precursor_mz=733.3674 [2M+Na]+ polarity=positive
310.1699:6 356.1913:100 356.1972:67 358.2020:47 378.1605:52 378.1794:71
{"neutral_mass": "355.1896", "formula": "C20H25N3O3", "instrument": "Bruker timsTOF Pro 2", "collision_energy": "20 eV", "ccs": "251.8"}
